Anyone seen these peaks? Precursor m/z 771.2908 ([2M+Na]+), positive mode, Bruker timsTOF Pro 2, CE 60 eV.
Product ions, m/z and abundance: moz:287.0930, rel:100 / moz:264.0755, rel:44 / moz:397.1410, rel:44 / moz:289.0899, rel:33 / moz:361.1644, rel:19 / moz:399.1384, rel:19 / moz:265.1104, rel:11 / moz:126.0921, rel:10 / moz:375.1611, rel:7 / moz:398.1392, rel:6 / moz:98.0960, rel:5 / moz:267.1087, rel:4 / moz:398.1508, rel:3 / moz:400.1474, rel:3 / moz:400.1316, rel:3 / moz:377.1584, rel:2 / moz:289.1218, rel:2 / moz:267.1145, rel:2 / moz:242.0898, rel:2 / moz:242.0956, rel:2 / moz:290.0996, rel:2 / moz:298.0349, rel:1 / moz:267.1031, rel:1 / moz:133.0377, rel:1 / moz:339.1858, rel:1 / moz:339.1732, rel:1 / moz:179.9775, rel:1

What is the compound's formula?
C19H23ClN4O2
Substructures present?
amide, aniline nitrogen, benzene ring, piperidine, aryl chloride
Structure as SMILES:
CC1CCCCN1C(=O)c1ccc(NCc2noc(C3CC3)n2)cc1Cl
What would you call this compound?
3-chloro-N-[(5-cyclopropyl-1,2,4-oxadiazol-3-yl)methyl]-4-(2-methylpiperidine-1-carbonyl)aniline
